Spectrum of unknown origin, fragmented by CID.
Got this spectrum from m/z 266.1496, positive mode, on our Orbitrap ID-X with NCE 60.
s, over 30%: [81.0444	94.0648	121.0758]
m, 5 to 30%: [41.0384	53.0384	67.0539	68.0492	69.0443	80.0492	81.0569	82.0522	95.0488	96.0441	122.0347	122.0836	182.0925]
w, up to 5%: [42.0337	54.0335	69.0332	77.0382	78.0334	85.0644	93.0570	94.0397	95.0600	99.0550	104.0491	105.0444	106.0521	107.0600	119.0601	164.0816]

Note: [M+H]+ assumed; M = 266.1496 - 1.0073 = 265.1423 Da.
A 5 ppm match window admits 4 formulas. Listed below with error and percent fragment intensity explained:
C11H21F2N3S -0.4 ppm, 48%
C13H19N3O3 -1.2 ppm, 97%
C8H20ClN7O +2.0 ppm, 25%
C7H20N7O2P +2.7 ppm, 60%
Since C13H19N3O3 explains more fragment intensity than any rival, it was chosen (-1.2 ppm, RDBE 6).
Breaking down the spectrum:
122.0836 C7H10N2+, loss of C6H10NO3
121.0758 C7H9N2+, loss of C6H11NO3
94.0648 C6H8N+, loss of C7H12N2O3
81.0444 C4H5N2+, loss of C9H15NO3
41.0384 C3H5+, loss of C10H15N3O3
Assign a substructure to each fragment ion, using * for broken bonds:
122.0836 *C1CCCn2nccc21
121.0758 *C1CCCn2nccc21
81.0444 *Cn1nccc1*
The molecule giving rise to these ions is C1CCOC(ONC(=O)C2CCCn3nccc32)C1 (C13H19N3O3).
